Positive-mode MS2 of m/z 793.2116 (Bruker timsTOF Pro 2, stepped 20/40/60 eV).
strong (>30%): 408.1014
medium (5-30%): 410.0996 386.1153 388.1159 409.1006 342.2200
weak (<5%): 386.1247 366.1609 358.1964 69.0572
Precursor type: [2M+Na]+. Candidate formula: C18H24ClNO4S. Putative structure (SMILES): CC1C(c2cccc(Cl)c2)OCCN1C(=O)CS(=O)(=O)C1CCCC1.
